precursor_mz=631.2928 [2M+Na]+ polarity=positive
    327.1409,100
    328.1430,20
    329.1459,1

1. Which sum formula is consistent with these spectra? C13H19F3N4O
2. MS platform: Bruker timsTOF Pro 2
3. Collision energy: 40 eV
4. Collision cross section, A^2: 241.1
